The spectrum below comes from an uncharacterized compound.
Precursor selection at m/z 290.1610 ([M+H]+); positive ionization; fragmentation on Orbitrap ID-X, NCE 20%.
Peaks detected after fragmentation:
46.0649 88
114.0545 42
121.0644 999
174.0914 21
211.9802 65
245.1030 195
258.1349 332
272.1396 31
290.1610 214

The [M+H]+ assignment implies a neutral mass of 290.1610 - 1.0073 = 289.1537 Da.
Within 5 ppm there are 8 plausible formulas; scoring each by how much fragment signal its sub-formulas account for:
C14H19N5O2 -0.5 ppm, 95%
C14H27NOS2 +1.1 ppm, 35%
C11H20FN5O3 -4.5 ppm, 82%
Note: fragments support C14H19N5O2 best. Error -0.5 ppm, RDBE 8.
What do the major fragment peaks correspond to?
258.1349 C13H16N5O+, loss of methanol (CH4O)
245.1030 C12H13N4O2+, loss of dimethylamine or ethylamine (C2H7N)
121.0644 C8H9O+, loss of C6H11N5O
46.0649 C2H8N+, loss of C12H12N4O2
The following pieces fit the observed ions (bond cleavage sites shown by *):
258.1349 *c1ccccc1Cn1cc(CNC(=O)N(C)C)nn1
245.1030 *C(=O)NCc1cn(Cc2ccccc2OC)nn1
121.0644 *Cc1ccccc1OC
Spectrum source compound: COc1ccccc1Cn1cc(CNC(=O)N(C)C)nn1, C14H19N5O2.
